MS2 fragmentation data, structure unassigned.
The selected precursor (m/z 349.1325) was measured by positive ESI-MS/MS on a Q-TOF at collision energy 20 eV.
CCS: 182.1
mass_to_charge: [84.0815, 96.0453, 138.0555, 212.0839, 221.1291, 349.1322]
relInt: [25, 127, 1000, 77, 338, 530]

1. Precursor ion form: [M+H]+
2. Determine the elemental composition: C18H21ClN2O3
3. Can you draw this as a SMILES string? CCc1noc(C)c1C(=O)N1CCC(Oc2ccccc2Cl)CC1
